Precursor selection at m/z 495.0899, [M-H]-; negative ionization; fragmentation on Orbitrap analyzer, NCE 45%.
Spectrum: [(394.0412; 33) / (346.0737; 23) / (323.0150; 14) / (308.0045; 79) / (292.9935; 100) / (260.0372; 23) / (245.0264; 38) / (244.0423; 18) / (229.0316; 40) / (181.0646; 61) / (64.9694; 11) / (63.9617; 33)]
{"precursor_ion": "C21H23N2O8S2-", "formula": "C21H24N2O8S2", "rdbe": "11", "groups": "carboxylic acid; sulfonamide; benzene ring", "smiles": "CCC(NS(=O)(=O)c1ccc2c(c1)Cc1cc(S(=O)(=O)NC(CC)C(=O)O)ccc1-2)C(=O)O"}
